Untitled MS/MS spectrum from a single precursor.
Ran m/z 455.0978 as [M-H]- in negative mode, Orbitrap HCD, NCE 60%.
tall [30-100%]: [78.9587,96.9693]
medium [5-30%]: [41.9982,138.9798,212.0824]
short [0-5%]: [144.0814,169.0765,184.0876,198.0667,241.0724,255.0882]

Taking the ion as [M-H]-, the neutral mass is 455.0978 + 1.0073 = 456.1051 Da.
Taking C17H21N4O9P from the 190 candidates at 5 ppm (+1.0 ppm error, RDBE 10).
Explained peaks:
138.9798 C2H4O5P-, loss of C15H16N4O4
96.9693 H2O4P-, loss of C17H18N4O5; dihydrogen phosphate
78.9587 O3P-, loss of C17H20N4O6; metaphosphate
41.9982 CNO-, loss of C16H20N3O8P; cyanate
The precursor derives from flavin mononucleotide (C17H21N4O9P), SMILES Cc1cc2nc3c(=O)[nH]c(=O)nc-3n(CC(O)C(O)C(O)COP(=O)(O)O)c2cc1C.
NP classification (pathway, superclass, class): Alkaloids; Pseudoalkaloids
